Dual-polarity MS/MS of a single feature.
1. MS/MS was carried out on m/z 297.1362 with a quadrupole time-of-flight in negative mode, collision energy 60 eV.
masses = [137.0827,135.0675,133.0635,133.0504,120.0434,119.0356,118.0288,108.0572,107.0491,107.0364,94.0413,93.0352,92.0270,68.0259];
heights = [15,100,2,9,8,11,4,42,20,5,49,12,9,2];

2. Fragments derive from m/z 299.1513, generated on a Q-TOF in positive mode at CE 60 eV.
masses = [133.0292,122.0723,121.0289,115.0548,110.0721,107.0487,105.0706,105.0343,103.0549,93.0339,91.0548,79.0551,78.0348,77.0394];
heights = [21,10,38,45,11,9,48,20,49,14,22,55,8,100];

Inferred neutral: 298.1435 from 297.1362 as [M-H]-; 298.1440 from 299.1513 as [M+H]+
1. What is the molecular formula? C16H18N4O2
2. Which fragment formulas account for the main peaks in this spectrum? from the [M-H]- precursor, 137.0827 C6H9N4-, 135.0675 C6H7N4-, 108.0572 C5H6N3-, 107.0491 C7H7O-, 94.0413 C4H4N3-
3. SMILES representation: C=CCOc1ccccc1C(=O)N1CCC(c2nnc[nH]2)C1
